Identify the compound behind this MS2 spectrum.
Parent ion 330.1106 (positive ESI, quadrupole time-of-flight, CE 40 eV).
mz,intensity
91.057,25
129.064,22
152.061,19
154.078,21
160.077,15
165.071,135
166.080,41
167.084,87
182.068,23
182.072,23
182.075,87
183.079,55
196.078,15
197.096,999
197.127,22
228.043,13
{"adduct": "[M+Na]+", "neutral_mass": "307.1208", "precursor_ion": "C19H17NNaO3+", "fragments": "197.096 C14H13O+; 166.080 C13H10+; 165.071 C13H9+", "formula": "C19H17NO3", "rdbe": "12", "groups": "amide; methoxy; benzene ring; furan", "smiles": "COc1ccc(C(NC(=O)c2ccco2)c2ccccc2)cc1"}
